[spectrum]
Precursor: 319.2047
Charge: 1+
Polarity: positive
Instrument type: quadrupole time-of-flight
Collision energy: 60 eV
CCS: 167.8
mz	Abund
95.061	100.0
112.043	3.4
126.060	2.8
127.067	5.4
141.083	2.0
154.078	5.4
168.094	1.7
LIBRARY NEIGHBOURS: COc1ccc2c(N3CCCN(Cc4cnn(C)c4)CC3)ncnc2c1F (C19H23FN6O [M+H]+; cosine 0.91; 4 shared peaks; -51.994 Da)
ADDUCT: [M+H]+
NEUTRAL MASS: 318.1968
FORMULA: C16H23FN6
PRECURSOR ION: C16H24FN6+
FRAGMENTS: 154.078 C7H9FN3+, 127.067 C6H8FN2+, 95.061 C5H7N2+
SMILES: CCc1ncnc(N2CCCN(Cc3cnn(C)c3)CC2)c1F
